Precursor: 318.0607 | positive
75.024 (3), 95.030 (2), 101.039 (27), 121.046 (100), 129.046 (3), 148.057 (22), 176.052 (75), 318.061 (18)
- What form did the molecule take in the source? [M+H]+
- What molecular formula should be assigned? C16H12FNO3S
- Structure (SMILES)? O=S(=O)(Cc1coc(-c2ccc(F)cc2)n1)c1ccccc1
- Which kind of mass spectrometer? Bruker timsTOF Pro 2
- Energy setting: stepped 20/40/60 eV
- CCS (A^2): 168.7
